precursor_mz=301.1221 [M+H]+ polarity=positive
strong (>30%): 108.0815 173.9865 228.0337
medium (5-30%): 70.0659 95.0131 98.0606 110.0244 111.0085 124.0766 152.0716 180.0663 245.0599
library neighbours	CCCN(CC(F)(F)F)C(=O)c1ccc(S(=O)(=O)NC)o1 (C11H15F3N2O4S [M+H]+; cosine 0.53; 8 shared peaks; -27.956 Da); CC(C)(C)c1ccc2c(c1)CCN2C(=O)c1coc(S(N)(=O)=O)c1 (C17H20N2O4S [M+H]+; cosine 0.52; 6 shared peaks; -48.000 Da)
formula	C13H20N2O4S
neutral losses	C4H8 (butene) to 245.0599
smiles	CC(C)(C)NS(=O)(=O)c1ccc(C(=O)N2CCCC2)o1
instrument	Bruker timsTOF Pro 2
collision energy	40 eV
ccs	172.4
